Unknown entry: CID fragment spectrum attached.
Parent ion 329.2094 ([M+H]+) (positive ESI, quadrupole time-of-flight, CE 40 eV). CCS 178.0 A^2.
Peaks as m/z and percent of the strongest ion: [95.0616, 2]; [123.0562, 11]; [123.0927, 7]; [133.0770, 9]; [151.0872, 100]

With [M+H]+ as the ion type, we get M = 329.2094 - 1.0073 = 328.2021.
Even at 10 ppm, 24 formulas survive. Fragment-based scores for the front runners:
C14H25FN6O2 -0.5 ppm, 100%
C15H29N4O2P -2.1 ppm, 100%
C16H29ClN4O -2.6 ppm, 100%
C17H24N6O +2.9 ppm, 100%
C11H26F2N6O3 -4.0 ppm, 100%
Result: C17H24N6O (+2.9 ppm, RDBE 9). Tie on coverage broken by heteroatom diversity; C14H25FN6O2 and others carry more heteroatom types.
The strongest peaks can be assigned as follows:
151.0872 C8H11N2O+, loss of C9H14N4
133.0770 C8H9N2+, loss of C9H16N4O
123.0927 C7H11N2+, loss of C10H14N4O
These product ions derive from CC(C)c1nn(C)cc1C(=O)N1CCCC(c2ccnc(N)n2)C1, molecular formula C17H24N6O.
